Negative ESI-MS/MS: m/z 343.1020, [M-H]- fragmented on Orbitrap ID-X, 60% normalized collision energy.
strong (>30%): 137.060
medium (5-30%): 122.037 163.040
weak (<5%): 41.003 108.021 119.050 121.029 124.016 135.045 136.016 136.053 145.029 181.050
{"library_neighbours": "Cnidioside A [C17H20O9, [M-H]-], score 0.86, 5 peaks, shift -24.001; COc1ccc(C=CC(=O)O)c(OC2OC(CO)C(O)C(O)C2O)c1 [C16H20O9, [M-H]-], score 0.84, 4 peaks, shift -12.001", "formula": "C15H20O9", "fragments": "181.050 C9H9O4-, 163.040 C9H7O3-, 137.060 C8H9O2-, 135.045 C8H7O2-, 122.037 C7H6O2-", "neutral_losses": "C6H10O5 (an anhydrohexose) to 181.050; C6H12O6 (a hexose) to 163.040", "rdbe": "6", "class": "Organic oxygen compounds > Organooxygen compounds > Carbohydrates and carbohydrate conjugates", "smiles": "O=C(O)CCc1cccc(O)c1OC1OC(CO)C(O)C(O)C1O"}
